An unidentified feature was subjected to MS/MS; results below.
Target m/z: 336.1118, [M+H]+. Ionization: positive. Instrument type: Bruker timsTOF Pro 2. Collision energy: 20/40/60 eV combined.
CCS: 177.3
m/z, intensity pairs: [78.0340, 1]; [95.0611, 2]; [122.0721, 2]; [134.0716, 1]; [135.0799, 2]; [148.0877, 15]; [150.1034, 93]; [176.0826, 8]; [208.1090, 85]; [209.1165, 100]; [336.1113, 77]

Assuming [M+H]+, what neutral mass results? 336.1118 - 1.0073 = 335.1045 Da.
Candidates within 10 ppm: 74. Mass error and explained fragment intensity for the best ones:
C11H15F2N5O5 +1.2 ppm, 100%
C14H17N5O3S -2.0 ppm, 100%
C16H18ClN3O3 +2.5 ppm, 100%
Tie-break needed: C16H18ClN3O3 = C11H15F2N5O5 on fragment coverage. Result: C16H18ClN3O3 (+2.5 ppm, RDBE 9).
With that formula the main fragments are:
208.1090 C10H14N3O2+, loss of C6H5ClO
176.0826 C9H10N3O+, loss of C7H9ClO2
150.1034 C8H12N3+, loss of C8H7ClO3
148.0877 C8H10N3+, loss of C8H9ClO3
Structural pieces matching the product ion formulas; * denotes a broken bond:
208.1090 *C(C)c1nnc2n1CC(C(=O)OC)CC2
176.0826 *C(=O)C1CCc2nnc(C(*)C)n2C1
150.1034 *C1CCc2nnc(C(*)C)n2C1
148.0877 *C1CCc2nnc(C(*)C)n2C1
Final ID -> COC(=O)C1CCc2nnc(C(C)Oc3cccc(Cl)c3)n2C1 | C16H18ClN3O3
